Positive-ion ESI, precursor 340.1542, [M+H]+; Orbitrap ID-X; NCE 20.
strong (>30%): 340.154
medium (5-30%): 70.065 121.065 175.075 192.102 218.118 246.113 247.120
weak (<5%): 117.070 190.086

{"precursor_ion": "C20H22NO4+", "formula": "C20H21NO4", "rdbe": "11", "smiles": "CC(Oc1ccccc1)C(=O)N1CCC(c2ccc3c(c2)OCO3)C1"}
